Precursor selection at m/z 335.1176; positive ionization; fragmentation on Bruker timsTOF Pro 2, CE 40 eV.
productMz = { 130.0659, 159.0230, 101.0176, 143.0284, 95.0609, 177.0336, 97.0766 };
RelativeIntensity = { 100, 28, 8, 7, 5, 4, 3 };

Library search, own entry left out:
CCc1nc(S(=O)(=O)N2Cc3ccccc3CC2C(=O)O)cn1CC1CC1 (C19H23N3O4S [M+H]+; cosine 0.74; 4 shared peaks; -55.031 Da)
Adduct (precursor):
[M+H]+
Formula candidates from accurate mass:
C15H18N4O3S (+1.1 ppm), C11H22F3N2O2PS (+3.5 ppm), C13H15FN8S (-6.3 ppm), C19H20ClFO2 (-9.8 ppm); 76 CHNOPSFCl formulas within 10 ppm
Q: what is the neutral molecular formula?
C15H18N4O3S
Peak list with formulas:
143.0284 C5H7N2OS+, 130.0659 C9H8N+, 101.0176 C3H5N2S+, 95.0609 C5H7N2+
Functional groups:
amide; sulfonamide; benzene ring; imidazole
Identify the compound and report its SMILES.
O=S(=O)(c1cn(C)c(C)n1)N1Cc2ccccc2CC1C(N)=O
